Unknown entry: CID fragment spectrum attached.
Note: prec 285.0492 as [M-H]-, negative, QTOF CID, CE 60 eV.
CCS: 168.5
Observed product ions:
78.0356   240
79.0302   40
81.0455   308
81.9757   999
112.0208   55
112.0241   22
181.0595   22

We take [M-H]-, so the intact neutral weighs 285.0492 + 1.0073 = 286.0565 Da.
Taking C10H14N4O2S2 from the 47 candidates at 10 ppm (+2.3 ppm error, RDBE 6).
Taking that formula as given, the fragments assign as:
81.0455 C4H5N2-, loss of C6H8N2O2S2
79.0302 C4H3N2-, loss of C6H10N2O2S2
Which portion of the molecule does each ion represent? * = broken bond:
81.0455 *c1cnn(C)c1
79.0302 *c1cnn(C)c1
In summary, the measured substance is N(Cc1nc(C)c(C)s1)S(=O)(=O)c1cnn(C)c1, of composition C10H14N4O2S2.
